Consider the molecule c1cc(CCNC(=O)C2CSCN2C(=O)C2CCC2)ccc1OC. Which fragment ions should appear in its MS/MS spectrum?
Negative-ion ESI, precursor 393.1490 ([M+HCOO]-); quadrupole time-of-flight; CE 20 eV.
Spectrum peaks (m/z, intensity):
124.0773 145
232.1360 68
236.0741 490
301.1558 369
301.1600 144
347.1427 999
